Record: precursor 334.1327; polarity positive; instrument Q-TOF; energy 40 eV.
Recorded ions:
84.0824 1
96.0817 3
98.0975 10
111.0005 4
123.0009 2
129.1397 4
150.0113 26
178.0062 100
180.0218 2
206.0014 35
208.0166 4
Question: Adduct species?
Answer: [M+H]+
Question: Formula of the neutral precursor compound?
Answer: C17H20ClN3O2
Question: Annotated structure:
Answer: C1CCC(CNC)CN1C(=O)c1conc1-c1ccc(Cl)cc1
